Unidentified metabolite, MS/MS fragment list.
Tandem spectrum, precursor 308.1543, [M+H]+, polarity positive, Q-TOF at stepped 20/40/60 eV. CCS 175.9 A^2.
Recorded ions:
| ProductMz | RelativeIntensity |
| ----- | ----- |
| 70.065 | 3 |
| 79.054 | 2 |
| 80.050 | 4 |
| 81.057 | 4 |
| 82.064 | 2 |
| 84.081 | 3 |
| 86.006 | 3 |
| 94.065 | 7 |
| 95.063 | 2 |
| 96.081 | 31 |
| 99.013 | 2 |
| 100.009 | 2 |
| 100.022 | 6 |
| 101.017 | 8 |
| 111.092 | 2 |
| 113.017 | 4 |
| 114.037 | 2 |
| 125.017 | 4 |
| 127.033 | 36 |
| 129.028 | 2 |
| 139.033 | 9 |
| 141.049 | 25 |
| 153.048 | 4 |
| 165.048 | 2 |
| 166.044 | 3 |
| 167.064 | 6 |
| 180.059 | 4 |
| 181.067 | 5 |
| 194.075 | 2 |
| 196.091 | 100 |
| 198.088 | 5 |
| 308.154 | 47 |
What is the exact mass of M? 307.1467. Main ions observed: 196.091 C9H14N3S+, 127.033 C5H7N2S+, 96.081 C6H10N+. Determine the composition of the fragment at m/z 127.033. C5H7N2S+. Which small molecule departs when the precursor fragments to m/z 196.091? C5H8N2O. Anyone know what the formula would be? C14H21N5OS. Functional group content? tertiary amine; aniline nitrogen; piperazine; thiazole. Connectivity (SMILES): CC(C)c1nc(CN2CCN(c3nccs3)C(C)C2)no1.
